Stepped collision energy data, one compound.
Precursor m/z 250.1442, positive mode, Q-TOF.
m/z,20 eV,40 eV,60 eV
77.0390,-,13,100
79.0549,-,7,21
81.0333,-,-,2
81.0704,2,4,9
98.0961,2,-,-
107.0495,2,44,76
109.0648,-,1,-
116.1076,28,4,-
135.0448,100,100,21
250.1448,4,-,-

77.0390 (C6H5+) becomes the base peak at high energy, while 135.0448 (C8H7O2+) holds that role at low energy.
1. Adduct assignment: [M+H]+
2. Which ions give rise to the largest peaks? 135.0448 C8H7O2+, 116.1076 C6H14NO+, 107.0495 C7H7O+, 79.0549 C6H7+, 77.0390 C6H5+
3. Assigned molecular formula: C14H19NO3
4. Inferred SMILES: Cc1cc(O)ccc1C(=O)NC1CCCC1CO
